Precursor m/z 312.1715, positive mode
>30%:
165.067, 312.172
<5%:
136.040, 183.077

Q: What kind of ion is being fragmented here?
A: [M+H]+
Q: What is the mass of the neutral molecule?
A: 311.1634
Q: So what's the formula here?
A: C18H21N3O2
Q: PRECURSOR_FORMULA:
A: C18H22N3O2+
Q: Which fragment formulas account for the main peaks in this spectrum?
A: 165.067 C8H9N2O2+
Q: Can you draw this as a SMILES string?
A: Cc1nn(C)c(=O)c(C(=O)N2CC(C)Cc3ccccc32)c1C
Q: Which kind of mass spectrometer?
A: Bruker timsTOF Pro 2
Q: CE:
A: 20 eV
Q: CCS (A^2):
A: 165.8
